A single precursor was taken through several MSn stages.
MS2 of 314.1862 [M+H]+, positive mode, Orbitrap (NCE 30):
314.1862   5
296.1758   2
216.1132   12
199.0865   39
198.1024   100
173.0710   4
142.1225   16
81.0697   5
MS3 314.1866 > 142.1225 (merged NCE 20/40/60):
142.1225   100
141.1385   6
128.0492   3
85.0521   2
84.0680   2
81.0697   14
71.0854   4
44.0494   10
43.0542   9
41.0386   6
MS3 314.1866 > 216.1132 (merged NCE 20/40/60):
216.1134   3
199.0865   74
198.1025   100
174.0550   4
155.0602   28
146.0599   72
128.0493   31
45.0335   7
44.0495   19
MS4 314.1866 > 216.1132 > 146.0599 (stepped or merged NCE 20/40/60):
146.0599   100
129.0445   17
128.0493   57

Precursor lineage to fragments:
C18H24N3O2+ -(C10H8N2O)-> C8H16NO+
C18H24N3O2+ -(C6H10O)-> C12H14N3O+
FORMULA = C18H23N3O2
SMILES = N(CCNC(=O)c1ccc2ccccc2n1)C(=O)CCC(C)C
